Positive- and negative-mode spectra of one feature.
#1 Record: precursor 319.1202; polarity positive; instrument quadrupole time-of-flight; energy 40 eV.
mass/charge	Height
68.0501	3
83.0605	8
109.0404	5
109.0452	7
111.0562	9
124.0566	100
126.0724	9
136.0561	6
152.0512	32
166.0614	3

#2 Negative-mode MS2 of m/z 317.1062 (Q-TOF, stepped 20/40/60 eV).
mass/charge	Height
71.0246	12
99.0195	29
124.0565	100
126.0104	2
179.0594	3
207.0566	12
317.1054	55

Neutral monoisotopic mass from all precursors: 318.1129 from 319.1202 as [M+H]+; 318.1135 from 317.1062 as [M-H]-.
{"formula": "C15H15FN4O3", "fragments": "from the [M+H]+ precursor, 152.0512 C8H7FNO+, 126.0724 C7H9FN+, 124.0566 C7H7FN+, 109.0452 C7H6F+, 83.0605 C4H7N2+", "smiles": "Cc1cc(F)ccc1NC(=O)C(=O)NCc1nc(C2CC2)no1"}
